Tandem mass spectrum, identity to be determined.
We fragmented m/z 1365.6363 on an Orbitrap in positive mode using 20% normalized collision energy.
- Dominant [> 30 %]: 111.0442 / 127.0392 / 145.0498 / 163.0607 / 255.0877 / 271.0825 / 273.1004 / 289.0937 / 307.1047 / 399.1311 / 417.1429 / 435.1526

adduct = [M+H]+
formula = C64H100O31
name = Tubeimoside III
smiles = CC1OC2OC3C(OCC(O)C3O)OC(=O)C34CCC(C)(C)CC3C3=CCC5C6(C)CC(O)C(OC7OC(CO)C(O)C(O)C7OC7OC(COC(=O)CC(C)(O)CC(=O)OC1C(OC1OCC(O)C(O)C1O)C2O)C(O)C(O)C7O)C(C)(CO)C6CCC5(C)C3(C)CC4O
